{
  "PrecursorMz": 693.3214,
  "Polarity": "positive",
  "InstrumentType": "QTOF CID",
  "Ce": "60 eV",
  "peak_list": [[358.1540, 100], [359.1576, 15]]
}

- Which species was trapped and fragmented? [2M+Na]+
- Identify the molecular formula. C17H22FN3O3
